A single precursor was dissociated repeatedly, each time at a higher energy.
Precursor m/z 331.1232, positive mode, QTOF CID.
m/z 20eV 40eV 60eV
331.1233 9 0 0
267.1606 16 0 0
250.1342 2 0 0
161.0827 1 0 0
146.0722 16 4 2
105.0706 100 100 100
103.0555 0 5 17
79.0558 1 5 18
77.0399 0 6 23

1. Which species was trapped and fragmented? [M+H]+
2. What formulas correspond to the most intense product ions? 146.0722 C8H8N3+, 105.0706 C8H9+, 103.0555 C8H7+, 79.0558 C6H7+, 77.0399 C6H5+
3. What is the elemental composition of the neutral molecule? C16H18N4O2S
4. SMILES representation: Cc1ccccc1CS(=O)(=O)NCCNc1ncccc1C#N
